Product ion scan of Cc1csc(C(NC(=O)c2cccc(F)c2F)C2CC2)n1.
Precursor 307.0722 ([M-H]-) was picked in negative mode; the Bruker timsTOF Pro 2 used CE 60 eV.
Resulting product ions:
[73.008,9] [C6H-] [93.015,100] [C6H2F-] [98.009,8] [113.016,8] [113.020,26] [C6H3F2-] [191.027,3]
